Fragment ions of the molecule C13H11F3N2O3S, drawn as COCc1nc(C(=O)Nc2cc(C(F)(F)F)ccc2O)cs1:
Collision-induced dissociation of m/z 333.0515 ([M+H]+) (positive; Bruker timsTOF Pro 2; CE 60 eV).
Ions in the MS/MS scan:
strong (>30%): 98.0059 156.0119 158.0217 227.0439 242.9963
medium (5-30%): 69.9873 70.9953 96.9979 133.0264 138.0148 145.0258 160.0136 166.0219 172.0361 187.0248 188.0327 200.0327 213.9937 214.9992 215.0438
CCS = 174.3
